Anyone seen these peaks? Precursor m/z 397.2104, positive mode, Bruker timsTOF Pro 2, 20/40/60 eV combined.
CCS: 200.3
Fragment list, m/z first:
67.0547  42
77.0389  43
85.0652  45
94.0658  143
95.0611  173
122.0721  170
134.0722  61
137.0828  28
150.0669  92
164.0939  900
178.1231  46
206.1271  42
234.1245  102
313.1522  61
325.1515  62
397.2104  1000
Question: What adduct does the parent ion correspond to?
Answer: [M+H]+
Question: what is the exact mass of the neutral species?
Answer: 396.2022
Question: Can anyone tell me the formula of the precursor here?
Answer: C19H25N8O2+
Question: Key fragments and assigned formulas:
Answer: 325.1515 C15H17N8O+; 164.0939 C7H10N5+; 150.0669 C7H8N3O+; 122.0721 C6H8N3+; 95.0611 C5H7N2+
Question: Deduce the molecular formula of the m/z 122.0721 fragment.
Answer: C6H8N3+
Question: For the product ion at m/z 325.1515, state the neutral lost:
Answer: C4H8O
Question: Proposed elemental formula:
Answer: C19H24N8O2
Question: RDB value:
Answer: 12
Question: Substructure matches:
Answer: aniline nitrogen
Question: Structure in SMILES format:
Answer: C1c2c(nnn2C2CCOCC2)CCC1c1nc(-c2cnc(NCC)cn2)no1
